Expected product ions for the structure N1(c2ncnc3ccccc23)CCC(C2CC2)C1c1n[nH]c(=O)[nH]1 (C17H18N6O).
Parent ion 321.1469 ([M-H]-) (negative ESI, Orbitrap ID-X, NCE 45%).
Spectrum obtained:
# INTENSE (30-100%)
41.9981 / 144.0568
# MODERATE (5-30%)
98.0358 / 117.0458 / 164.0832 / 176.0834
# FAINT (0-5%)
104.0379 / 106.0661 / 120.0819 / 170.0728 / 265.1475 / 321.1495
